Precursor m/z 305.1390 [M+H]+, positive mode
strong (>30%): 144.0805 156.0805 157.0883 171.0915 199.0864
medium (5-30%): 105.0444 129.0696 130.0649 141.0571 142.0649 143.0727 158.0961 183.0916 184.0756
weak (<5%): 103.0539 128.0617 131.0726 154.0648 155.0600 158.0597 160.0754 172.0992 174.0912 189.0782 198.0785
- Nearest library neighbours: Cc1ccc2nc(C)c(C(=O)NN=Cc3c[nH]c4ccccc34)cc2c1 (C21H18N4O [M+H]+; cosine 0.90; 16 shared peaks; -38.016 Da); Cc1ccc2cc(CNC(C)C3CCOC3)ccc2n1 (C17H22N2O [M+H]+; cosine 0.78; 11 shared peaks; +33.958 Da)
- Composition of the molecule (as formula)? C18H16N4O
- Which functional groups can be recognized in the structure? amide; benzene ring; pyridine
- Suggested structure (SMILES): Cc1ccc2nc(C)c(C(=O)NN=Cc3cccnc3)cc2c1
- MS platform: Orbitrap ID-X
- CE: 60% (normalized)
